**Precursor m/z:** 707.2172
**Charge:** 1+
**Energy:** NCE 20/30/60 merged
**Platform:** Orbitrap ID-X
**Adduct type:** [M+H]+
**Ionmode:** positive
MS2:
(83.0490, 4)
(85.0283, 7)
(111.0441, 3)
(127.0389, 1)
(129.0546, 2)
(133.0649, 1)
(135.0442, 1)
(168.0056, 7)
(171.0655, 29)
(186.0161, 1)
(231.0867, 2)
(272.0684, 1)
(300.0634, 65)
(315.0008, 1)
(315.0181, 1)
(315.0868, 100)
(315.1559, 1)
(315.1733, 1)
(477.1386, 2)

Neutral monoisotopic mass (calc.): 706.2109. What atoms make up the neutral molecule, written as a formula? C33H38O17. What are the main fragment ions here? 315.0868 C17H15O6+, 300.0634 C16H12O6+, 171.0655 C8H11O4+. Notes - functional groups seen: ester; phenol; alcohol; methoxy; glycoside; benzene ring. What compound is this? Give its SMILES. COc1ccc(-c2cc(=O)c3c(O)c(OC)c(OC4OC(COC5OC(C)C(O)C(OC(C)=O)C5OC(C)=O)C(O)C(O)C4O)cc3o2)cc1. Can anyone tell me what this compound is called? Isolinariinn C.
